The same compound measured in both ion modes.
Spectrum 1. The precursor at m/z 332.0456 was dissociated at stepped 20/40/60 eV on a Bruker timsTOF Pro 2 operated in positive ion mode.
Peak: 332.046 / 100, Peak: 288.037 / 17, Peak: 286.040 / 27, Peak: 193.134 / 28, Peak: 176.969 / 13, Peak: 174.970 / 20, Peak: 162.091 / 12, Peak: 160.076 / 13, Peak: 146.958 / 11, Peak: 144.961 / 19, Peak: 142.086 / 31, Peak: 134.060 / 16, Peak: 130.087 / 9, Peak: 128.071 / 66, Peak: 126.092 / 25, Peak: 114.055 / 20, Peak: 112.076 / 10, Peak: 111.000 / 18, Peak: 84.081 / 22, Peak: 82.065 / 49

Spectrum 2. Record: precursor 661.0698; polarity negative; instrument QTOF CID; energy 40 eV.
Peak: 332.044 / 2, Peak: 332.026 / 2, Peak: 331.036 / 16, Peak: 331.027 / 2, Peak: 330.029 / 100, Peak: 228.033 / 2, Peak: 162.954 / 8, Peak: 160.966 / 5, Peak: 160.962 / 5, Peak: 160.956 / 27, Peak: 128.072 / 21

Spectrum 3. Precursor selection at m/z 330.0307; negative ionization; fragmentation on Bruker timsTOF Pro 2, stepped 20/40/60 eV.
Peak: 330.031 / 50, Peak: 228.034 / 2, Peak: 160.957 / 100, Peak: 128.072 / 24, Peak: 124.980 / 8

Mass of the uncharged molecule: 331.0383 from 332.0456 as [M+H]+; 331.0385 from 661.0698 as [2M-H]-; 331.0380 from 330.0307 as [M-H]-.
Question: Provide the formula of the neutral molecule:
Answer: C14H15Cl2NO4
Question: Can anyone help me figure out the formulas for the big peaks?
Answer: from the [M-H]- precursor, 160.957 C6H3Cl2O-, 128.072 C6H10NO2-, 124.980 C6H2ClO-
Question: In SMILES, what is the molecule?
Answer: c1(Cl)cc(Cl)cc(OCC(=O)N2CCC(C(=O)O)CC2)c1
Question: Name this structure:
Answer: 1-[2-(3,5-dichlorophenoxy)acetyl]piperidine-4-carboxylic acid
